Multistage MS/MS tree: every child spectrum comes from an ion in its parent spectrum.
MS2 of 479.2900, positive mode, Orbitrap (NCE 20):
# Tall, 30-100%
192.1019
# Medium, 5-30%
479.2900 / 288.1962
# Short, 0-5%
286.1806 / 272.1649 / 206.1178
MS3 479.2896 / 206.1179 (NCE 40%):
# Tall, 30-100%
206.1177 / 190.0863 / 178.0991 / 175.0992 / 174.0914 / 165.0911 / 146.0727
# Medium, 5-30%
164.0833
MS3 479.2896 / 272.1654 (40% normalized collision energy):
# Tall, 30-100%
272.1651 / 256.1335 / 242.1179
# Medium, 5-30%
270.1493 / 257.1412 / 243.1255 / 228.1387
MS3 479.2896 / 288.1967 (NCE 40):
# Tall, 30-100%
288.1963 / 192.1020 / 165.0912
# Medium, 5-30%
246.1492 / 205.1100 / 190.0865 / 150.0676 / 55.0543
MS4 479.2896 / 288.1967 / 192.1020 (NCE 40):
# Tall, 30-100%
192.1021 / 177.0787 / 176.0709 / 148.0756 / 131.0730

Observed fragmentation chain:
C29H39N2O4+, minus C17H23NO2 gives C12H16NO2+
C29H39N2O4+, minus C12H17NO2 gives C17H22NO2+
C29H39N2O4+, minus C11H13NO2 gives C18H26NO2+, minus C7H12 gives C11H14NO2+
Precursor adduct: [M+H]+. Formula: C29H38N2O4. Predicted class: Organoheterocyclic compounds > Tetrahydroisoquinolines. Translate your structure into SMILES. CCC1=C(CC2NCCc3cc(OC)c(OC)cc32)CC2c3cc(OC)c(OC)cc3CCN2C1. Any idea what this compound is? Dehydroemetine.
